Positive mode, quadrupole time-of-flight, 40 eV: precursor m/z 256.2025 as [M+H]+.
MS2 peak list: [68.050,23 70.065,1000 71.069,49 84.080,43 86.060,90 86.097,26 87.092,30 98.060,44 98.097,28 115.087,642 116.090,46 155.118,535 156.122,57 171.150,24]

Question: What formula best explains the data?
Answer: C13H25N3O2
Question: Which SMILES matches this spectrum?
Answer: CCN(CC(=O)NC1CC1)CC(=O)NC(C)(C)C
Question: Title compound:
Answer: N-tert-butyl-2-{[(cyclopropylcarbamoyl)methyl](ethyl)amino}acetamide
